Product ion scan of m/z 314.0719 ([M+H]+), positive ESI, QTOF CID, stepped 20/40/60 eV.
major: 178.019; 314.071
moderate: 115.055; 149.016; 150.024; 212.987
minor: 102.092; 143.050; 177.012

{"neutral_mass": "313.0636", "candidate_formulas": "C15H17Cl2NO2 (+3.2 ppm), C13H13ClFN3O3 (+5.4 ppm), C7H11F3N7O2P (-5.7 ppm); 65 CHNOPSFCl formulas within 10 ppm", "formula": "C15H17Cl2NO2", "precursor_ion": "C15H18Cl2NO2+", "fragments": "212.987 C10H7Cl2O+, 149.016 C9H6Cl+, 115.055 C9H7+", "smiles": "O=C(NCC1CCOC1)C1CC1c1cccc(Cl)c1Cl"}
